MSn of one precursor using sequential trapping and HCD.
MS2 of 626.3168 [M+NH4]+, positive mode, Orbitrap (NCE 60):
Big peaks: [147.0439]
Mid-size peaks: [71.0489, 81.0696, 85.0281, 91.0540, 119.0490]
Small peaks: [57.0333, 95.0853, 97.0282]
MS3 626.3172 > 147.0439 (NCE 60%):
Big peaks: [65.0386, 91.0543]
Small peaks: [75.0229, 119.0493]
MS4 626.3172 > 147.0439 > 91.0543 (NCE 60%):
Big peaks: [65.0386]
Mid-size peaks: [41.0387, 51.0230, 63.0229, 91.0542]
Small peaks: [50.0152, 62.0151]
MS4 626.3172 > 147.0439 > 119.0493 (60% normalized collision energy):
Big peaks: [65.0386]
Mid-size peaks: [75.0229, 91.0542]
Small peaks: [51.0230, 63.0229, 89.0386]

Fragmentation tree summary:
C31H48NO12+ -(C22H41NO10)-> C9H7O2+ -(C2O2)-> C7H7+
C31H48NO12+ -(C22H41NO10)-> C9H7O2+ -(CO)-> C8H7O+
Formula: C31H44O12
Name: ligurobustoside C
Smiles: C(C=C(C)C)CC(C)=CCOC1OC(CO)C(OC(=O)C=Cc2ccc(O)cc2)C(OC2OC(C)C(O)C(O)C2O)C1O
